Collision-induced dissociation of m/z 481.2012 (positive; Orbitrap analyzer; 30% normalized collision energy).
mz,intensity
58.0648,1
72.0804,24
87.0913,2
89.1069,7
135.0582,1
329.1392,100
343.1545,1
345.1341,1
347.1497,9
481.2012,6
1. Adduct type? [M+H]+
2. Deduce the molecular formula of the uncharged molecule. C24H28N6O3S
3. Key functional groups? tertiary amine; aniline nitrogen; sulfonamide; benzene ring; indole; pyrimidine
4. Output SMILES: C(CN(C)C)NS(=O)(=O)Cc1cccc(Nc2nccc(Oc3ccc4[nH]c(C)cc4c3)n2)c1
5. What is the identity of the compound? Sulfatinib
